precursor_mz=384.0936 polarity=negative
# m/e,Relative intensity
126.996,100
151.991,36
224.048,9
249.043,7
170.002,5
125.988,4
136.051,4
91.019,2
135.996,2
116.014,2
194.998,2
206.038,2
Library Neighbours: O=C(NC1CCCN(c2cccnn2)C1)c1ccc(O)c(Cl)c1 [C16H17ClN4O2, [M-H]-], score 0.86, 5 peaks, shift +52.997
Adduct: [M-H]-
Formula: C17H18ClF2N3O3
Smiles: FC(F)Oc1ccc(Cl)cc1C(=O)NC(c1nc(C2CC2)no1)C(C)C
Instrument: Bruker timsTOF Pro 2
Collision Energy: 60 eV
Ccs: 188.1
